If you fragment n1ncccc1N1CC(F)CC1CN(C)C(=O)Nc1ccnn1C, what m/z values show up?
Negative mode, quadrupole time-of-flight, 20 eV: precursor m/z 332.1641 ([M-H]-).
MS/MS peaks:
Large: [312.1578, 332.1638, 94.0402]
Medium: [96.0558, 189.1144, 153.0775, 108.0557, 209.1193]
Small: [120.0561]
